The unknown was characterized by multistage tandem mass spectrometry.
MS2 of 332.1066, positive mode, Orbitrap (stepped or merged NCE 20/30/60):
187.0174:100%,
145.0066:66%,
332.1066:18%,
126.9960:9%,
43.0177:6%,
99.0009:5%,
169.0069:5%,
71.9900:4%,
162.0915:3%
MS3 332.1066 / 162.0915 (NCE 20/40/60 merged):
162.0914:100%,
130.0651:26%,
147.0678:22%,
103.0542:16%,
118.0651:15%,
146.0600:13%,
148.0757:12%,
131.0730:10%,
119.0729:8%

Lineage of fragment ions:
C16H18N3O3S+, minus C6H6N2O2S gives C10H12NO+
{"adduct": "[M+H]+", "formula": "C16H17N3O3S", "smiles": "c1(C(=O)N2CCCc3cccc(OC)c32)csc(NC(C)=O)n1"}
